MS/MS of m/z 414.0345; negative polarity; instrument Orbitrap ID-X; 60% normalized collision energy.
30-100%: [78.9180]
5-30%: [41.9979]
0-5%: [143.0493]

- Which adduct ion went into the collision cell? [M-H]-
- Which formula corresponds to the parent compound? C20H18BrNO4
- Substructure-indicative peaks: 41.9979 = cyanate
- Proposed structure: COc1ccc(Br)c(C(=O)NCC(O)c2ccc(-c3ccco3)cc2)c1
